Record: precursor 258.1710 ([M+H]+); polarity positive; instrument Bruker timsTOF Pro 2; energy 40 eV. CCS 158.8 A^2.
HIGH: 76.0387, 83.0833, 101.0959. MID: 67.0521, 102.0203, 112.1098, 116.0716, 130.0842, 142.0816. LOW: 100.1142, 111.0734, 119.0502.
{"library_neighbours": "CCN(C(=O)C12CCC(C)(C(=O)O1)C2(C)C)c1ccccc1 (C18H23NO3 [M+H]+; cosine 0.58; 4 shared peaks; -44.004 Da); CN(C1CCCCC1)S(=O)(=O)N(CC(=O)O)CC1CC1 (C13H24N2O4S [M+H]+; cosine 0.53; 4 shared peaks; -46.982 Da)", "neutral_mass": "257.1627", "candidate_formulas": "C14H19N5 (-1.3 ppm), C13H23NO4 (+3.9 ppm), C11H20FN5O (-5.7 ppm), C13H24ClN3 (-8.4 ppm), C14H24FNS (+9.2 ppm)", "formula": "C13H23NO4", "smiles": "CC(C)(NC(=O)COCC1CC1)C(C)(C)C(=O)O"}
